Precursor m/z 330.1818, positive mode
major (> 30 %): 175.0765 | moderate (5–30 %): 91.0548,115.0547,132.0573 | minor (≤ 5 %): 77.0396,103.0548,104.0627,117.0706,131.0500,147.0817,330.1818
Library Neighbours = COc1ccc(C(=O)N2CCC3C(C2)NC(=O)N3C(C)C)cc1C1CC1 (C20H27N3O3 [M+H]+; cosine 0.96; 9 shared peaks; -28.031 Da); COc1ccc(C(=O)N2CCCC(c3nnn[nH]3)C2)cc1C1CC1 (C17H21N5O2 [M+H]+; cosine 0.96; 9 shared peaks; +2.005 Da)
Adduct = [M+H]+
Formula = C18H23N3O3
Fragments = 175.0765 C11H11O2+, 147.0817 C10H11O+, 131.0500 C9H7O+, 115.0547 C9H7+, 104.0627 C8H8+, 91.0548 C7H7+
Diagnostic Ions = 91.0548 = benzyl/tropylium
Smiles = COc1ccc(C(=O)N2CCC3C(C2)NC(=O)N3C)cc1C1CC1
Name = (3aR,7aS)-5-(3-cyclopropyl-4-methoxybenzoyl)-1-methyl-octahydro-1H-imidazo[4,5-c]pyridin-2-one
Instrument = Bruker timsTOF Pro 2
Collision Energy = 20/40/60 eV combined
Ccs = 179.4
